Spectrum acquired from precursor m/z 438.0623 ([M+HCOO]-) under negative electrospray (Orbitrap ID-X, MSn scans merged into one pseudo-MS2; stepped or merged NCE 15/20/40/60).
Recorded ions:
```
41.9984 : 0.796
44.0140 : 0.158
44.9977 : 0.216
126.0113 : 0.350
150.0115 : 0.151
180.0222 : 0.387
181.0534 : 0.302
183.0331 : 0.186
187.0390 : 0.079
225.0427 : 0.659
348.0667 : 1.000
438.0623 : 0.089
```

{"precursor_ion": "C19H18Cl2N3O5-", "fragments": "348.0667 C17H16Cl2N3O-, 225.0427 C10H10ClN2O2-, 41.9984 CNO-", "formula": "C18H17Cl2N3O3", "smiles": "O=C(NCc1ccc(Cl)cc1)NCC1CN(c2ccc(Cl)cc2)C(=O)O1"}
